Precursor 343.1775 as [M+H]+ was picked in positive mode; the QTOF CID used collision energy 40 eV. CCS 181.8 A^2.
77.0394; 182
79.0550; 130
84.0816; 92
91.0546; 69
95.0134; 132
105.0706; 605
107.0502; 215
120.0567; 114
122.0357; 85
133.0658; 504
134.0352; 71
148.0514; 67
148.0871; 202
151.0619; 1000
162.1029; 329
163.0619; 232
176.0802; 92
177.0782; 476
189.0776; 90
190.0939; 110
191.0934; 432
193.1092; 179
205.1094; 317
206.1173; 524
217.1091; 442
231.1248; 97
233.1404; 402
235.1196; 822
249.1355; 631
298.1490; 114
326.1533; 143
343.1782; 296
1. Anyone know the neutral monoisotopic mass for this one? 342.1692
2. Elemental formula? C18H22N4O3
3. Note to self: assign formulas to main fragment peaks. 249.1355 C12H17N4O2+; 235.1196 C11H15N4O2+; 206.1173 C12H16NO2+; 151.0619 C6H7N4O+; 105.0706 C8H9+
4. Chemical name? 6-[2,2-dimethyl-6-(phenoxymethyl)morpholin-4-yl]pyridazine-3-carboxamide
5. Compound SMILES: CC1(C)CN(c2ccc(C(N)=O)nn2)CC(COc2ccccc2)O1
